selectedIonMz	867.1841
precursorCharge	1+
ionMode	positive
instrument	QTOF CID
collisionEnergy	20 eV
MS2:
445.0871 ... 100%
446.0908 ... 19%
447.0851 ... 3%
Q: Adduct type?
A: [2M+Na]+
Q: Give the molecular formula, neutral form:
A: C19H22N2O5S2
